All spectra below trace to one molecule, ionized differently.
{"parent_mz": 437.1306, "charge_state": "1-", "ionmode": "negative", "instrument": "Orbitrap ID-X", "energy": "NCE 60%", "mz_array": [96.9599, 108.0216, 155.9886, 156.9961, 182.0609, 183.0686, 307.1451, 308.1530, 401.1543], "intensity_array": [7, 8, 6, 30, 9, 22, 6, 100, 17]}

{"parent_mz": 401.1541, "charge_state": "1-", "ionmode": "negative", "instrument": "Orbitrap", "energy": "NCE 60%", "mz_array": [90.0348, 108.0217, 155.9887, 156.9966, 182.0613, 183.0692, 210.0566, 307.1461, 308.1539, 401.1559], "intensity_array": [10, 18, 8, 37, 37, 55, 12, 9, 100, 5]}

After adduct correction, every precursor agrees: 402.1612 from 437.1306 as [M+Cl]-; 402.1614 from 401.1541 as [M-H]-.
Formula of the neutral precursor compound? C21H26N2O4S. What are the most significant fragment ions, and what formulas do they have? from the [M-H]- precursor, 156.9966 C6H5O3S-; 155.9887 C6H4O3S-; 90.0348 C6H4N-. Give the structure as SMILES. CCOc1ccc(S(=O)(=O)Nc2ccccc2C(=O)NC2CCCCC2)cc1.
